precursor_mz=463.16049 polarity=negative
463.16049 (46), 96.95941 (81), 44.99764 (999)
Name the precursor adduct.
[M+HCOO]-
Neutral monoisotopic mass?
418.1628
Formulas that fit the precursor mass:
C22H26O8 (-1.1 ppm), C19H26N6OS2 (+3.2 ppm), C15H31O11P (+4.5 ppm); 80 CHNOPSFCl formulas within 5 ppm
Give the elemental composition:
C22H26O8
Exercise: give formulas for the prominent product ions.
44.99764 CHO2-
From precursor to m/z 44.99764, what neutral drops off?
C22H26O8
Assign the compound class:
Aryltetralin lignans
Name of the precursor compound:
Picropodophyllol
SMILES:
COc1cc(C2c3cc4c(cc3C(O)C(CO)C2CO)OCO4)cc(OC)c1OC
Which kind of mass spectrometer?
Orbitrap ID-X
Collision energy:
NCE 15%
